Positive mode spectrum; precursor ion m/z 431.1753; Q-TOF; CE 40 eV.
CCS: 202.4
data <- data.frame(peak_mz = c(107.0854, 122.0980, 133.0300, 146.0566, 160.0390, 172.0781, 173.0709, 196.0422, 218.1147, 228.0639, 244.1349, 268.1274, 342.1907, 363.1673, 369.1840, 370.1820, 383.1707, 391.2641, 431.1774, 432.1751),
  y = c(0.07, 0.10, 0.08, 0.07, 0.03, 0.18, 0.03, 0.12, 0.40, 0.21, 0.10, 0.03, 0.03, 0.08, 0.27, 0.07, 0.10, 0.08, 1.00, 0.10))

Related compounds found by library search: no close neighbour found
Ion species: [M+Na]+
Which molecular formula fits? C21H26F2N2O4
Which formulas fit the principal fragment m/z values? 383.1707 C20H25FN2NaO3+, 369.1840 C21H25N2O4+, 218.1147 C11H17NNaO2+
Structure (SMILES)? O=C(C1CCCN1C(=O)c1ccccc1OC(F)F)N1CC(C2CCOCC2)C1
Title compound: 1-[2-(difluoromethoxy)benzoyl]-2-[3-(oxan-4-yl)azetidine-1-carbonyl]pyrrolidine
